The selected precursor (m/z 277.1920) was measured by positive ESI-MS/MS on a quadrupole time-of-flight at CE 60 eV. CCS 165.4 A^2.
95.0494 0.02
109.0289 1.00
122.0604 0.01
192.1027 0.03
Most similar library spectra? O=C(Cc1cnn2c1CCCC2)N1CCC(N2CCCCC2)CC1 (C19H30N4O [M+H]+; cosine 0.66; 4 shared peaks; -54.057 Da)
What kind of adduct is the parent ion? [M+H]+
Formulas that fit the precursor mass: C13H25FN2O3 (-0.7 ppm), C9H24N8S (+0.9 ppm), C16H24N2O2 (+3.4 ppm), C9H21FN8O (+9.0 ppm), C11H22F2N6 (-9.7 ppm); 9 CHNOPSFCl formulas within 10 ppm
Composition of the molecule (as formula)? C16H24N2O2
Can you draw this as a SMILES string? c1cc(C)oc1C(=O)N1CCCC1CN1CCCCC1
What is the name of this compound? 1-{[1-(5-methylfuran-2-carbonyl)pyrrolidin-2-yl]methyl}piperidine
